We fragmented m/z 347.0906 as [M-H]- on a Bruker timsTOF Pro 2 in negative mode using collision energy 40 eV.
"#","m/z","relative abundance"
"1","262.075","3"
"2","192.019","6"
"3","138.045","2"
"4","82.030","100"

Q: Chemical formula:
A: C16H17ClN4O3
Q: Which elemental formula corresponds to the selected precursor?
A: C16H16ClN4O3-
Q: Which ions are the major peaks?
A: 82.030 C4H4NO-
Q: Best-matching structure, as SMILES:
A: Cc1cc(CNC(=O)NC2CCN(c3cccc(Cl)c3)C2=O)no1
Q: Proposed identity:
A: 1-[1-(3-chlorophenyl)-2-oxopyrrolidin-3-yl]-3-[(5-methyl-1,2-oxazol-3-yl)methyl]urea
